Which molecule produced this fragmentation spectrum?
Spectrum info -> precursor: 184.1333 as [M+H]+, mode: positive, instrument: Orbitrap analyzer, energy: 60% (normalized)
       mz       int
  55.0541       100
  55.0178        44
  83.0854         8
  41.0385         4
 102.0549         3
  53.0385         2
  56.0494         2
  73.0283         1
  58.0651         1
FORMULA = C10H17NO2
RDBE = 3
GROUPS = carboxylic acid; tertiary amine
SMILES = C1CCCC(N2CC(C(=O)O)C2)C1
